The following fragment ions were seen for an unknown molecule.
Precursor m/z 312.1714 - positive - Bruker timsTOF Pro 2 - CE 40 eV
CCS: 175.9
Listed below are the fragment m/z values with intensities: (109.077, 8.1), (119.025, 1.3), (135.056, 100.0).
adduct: [M+H]+
formula: C18H21N3O2
smiles: Cc1ccc(NC(=O)NCC2CCOC2c2ccccc2)cn1
name: 1-(6-methylpyridin-3-yl)-3-{[(2S,3R)-2-phenyloxolan-3-yl]methyl}urea
